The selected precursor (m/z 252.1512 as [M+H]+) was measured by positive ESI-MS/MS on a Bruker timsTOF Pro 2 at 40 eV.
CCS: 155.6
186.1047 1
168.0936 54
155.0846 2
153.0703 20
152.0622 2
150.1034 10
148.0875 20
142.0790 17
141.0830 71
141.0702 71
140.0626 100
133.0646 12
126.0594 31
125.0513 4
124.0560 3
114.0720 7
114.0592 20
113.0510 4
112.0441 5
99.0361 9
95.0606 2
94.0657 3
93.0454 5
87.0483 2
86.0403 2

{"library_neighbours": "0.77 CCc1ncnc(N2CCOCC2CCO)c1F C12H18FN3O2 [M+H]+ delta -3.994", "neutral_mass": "251.1434", "formula": "C13H18FN3O", "fragments": "168.0936 C8H11FN3+, 142.0790 C6H9FN3+, 140.0626 C6H7FN3+, 126.0594 C6H7FN2+, 125.0513 C6H6FN2+, 113.0510 C5H6FN2+, 112.0441 C5H5FN2+, 99.0361 C4H4FN2+", "rdbe": "6", "smiles": "CCc1ncnc(N2CCOCC2C2CC2)c1F"}
